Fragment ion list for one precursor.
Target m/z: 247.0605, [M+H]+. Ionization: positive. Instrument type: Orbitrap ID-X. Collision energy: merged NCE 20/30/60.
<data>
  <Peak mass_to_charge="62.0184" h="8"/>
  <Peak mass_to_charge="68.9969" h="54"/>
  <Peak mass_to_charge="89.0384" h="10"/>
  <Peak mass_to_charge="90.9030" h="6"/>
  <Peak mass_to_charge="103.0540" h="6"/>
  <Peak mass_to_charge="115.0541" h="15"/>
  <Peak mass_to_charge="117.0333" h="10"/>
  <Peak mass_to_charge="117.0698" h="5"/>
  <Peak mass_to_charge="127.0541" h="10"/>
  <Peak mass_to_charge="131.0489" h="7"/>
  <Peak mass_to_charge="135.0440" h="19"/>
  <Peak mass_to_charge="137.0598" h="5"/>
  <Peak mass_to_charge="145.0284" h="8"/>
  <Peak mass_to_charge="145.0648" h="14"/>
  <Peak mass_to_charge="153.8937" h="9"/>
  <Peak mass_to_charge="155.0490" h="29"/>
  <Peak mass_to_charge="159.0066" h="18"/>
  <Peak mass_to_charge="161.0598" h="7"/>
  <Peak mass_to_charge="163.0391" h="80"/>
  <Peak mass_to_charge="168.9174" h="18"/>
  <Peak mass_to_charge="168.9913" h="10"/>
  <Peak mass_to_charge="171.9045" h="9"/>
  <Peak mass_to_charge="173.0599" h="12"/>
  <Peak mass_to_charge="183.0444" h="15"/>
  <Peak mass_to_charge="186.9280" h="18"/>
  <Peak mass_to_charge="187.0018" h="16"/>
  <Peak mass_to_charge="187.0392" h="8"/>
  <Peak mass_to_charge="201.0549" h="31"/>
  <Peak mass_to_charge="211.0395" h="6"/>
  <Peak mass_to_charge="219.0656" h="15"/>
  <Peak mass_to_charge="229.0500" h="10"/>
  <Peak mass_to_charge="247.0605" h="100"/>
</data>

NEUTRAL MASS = 246.0528
FRAGMENTS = 229.0500 C13H9O4+, 219.0656 C12H11O4+, 211.0395 C13H7O3+, 201.0549 C12H9O3+, 183.0444 C12H7O2+, 135.0440 C8H7O2+, 117.0333 C8H5O+, 89.0384 C7H5+
FORMULA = C13H10O5
NAME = hispidin
SMILES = O=c1cc(O)cc(C=Cc2ccc(O)c(O)c2)o1
